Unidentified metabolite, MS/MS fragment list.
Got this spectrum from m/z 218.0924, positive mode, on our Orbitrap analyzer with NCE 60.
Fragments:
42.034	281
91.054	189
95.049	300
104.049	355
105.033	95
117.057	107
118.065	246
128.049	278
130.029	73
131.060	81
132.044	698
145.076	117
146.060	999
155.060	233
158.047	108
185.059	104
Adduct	[M+H]+
Neutral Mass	217.0851
Precursor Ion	C11H12N3O2+
Fragments	185.059 C10H7N3O+; 155.060 C10H7N2+
Formula	C11H11N3O2
Rdbe	8
Groups	carboxylic acid; aniline nitrogen; benzene ring; pyrazole
Smiles	N(c1ccccc1)c1cn(C)nc1C(=O)O
